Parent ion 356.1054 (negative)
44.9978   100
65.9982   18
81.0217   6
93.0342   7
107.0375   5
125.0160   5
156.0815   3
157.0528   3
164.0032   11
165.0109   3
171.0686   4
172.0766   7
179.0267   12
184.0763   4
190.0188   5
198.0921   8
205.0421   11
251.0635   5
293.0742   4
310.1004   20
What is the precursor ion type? [M+HCOO]-
Neutral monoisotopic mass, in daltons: 311.1077
Molecular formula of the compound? C19H18ClNO
SMILES: O=C1C=C(NCc2ccccc2)CC(c2ccc(Cl)cc2)C1
Instrument: Orbitrap ID-X
CE: 60% (normalized)
